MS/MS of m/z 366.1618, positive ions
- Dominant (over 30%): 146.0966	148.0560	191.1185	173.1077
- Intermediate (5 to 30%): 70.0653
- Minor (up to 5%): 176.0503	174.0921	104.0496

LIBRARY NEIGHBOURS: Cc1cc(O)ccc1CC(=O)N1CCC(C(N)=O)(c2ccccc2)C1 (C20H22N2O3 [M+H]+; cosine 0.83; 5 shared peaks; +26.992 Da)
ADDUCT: [M+H]+
CANDIDATE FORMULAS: C21H20FN3O2 (+1.6 ppm), C12H26ClF2N3O5 (+4.4 ppm), C18H21F6N (-9.0 ppm); 73 CHNOPSFCl formulas within 10 ppm
FORMULA: C21H20FN3O2
SMILES: O=C(Cc1c[nH]c2ccc(F)cc12)NC1CCCN(c2ccccc2)C1=O
INSTRUMENT: Bruker timsTOF Pro 2
COLLISION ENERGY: 40 eV
CCS: 185.0
